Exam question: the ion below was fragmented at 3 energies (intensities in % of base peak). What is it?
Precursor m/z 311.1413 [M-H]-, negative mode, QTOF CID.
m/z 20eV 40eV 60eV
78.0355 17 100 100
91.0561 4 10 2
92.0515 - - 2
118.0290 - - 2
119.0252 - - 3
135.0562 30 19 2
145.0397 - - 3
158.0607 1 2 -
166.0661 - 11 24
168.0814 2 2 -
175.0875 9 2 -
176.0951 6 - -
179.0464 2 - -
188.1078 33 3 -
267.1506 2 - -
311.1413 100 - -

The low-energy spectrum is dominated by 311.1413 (C18H19N2O3-), the high-energy spectrum by 78.0355 (C5H4N-).
fragments	188.1078 C12H14NO-; 135.0562 C7H7N2O-; 78.0355 C5H4N-
formula	C18H20N2O3
smiles	CCC(Cc1ccccc1)N(C)C(=O)c1ccnc(C(=O)O)c1
